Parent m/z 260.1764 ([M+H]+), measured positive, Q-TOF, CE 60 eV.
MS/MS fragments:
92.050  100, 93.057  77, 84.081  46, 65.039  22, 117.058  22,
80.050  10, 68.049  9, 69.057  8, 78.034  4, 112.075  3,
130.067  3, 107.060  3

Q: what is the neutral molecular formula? C15H21N3O
Compound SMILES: CNC1CC(C(=O)N(Cc2ccccn2)C2CC2)C1
